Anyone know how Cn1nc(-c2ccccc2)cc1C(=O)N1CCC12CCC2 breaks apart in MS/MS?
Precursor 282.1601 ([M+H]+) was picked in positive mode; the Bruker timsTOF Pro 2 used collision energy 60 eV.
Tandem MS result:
**Major (over 30%)** 77.0386, 116.0499, 130.0655, 157.0765, 158.0837
**Moderate (5 to 30%)** 89.0387, 103.0545, 104.0497, 127.0544, 128.0622, 185.0712
CCS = 172.6
